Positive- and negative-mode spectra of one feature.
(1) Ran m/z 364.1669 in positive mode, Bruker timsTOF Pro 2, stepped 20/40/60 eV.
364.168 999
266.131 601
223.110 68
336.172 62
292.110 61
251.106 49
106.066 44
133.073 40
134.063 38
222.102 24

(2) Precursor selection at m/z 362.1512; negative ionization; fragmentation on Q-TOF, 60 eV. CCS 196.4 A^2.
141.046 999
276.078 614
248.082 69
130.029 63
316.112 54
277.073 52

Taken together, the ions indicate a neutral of 363.1596 from 364.1669 as [M+H]+; 363.1585 from 362.1512 as [M-H]-.
{"formula": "C21H21N3O3", "fragments": "from the [M+H]+ precursor, 336.172 C20H22N3O2+; 292.110 C17H14N3O2+; 266.131 C16H16N3O+", "smiles": "c1c(-c2cccc(OC)c2)nn(-c2ccccc2)c1NC(=O)C1CCCO1"}
